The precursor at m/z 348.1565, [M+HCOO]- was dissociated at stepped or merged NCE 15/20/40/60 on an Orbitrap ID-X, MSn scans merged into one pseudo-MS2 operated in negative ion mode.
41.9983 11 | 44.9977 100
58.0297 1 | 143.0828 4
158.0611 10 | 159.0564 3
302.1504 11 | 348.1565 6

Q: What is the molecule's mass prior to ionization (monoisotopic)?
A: 303.1583
Q: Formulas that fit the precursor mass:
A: C16H21N3O3 (0.0 ppm), C13H25ClF3NO (+2.0 ppm), C9H21N9OS (-2.2 ppm), C11H24F3N3OS (-3.0 ppm), C10H22N7O2P (+3.4 ppm); 11 CHNOPSFCl formulas within 5 ppm
Q: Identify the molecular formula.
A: C16H21N3O3
Q: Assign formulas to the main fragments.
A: 302.1504 C16H20N3O3-, 158.0611 C10H8NO-, 143.0828 C6H11N2O2-, 41.9983 CNO-
Q: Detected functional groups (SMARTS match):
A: lactam, urea, benzene ring
Q: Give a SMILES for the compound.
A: O=C(NCC1CCCO1)NC1CC(=O)N(c2ccccc2)C1
